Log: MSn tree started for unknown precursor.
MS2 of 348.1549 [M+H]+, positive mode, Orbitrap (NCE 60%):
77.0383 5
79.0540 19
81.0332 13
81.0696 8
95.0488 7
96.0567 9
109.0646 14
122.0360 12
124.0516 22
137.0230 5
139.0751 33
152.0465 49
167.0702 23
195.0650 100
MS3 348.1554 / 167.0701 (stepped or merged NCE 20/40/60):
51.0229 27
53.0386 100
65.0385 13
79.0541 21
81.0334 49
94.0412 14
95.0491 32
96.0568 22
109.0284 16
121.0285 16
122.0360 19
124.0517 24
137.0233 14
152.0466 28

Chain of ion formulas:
C17H22N3O5+, minus C8H11N3O2 gives C9H11O3+
formula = C17H21N3O5
smiles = COc1cc(C(=O)NCc2nc(=O)c(C)c(C)[nH]2)cc(OC)c1OC
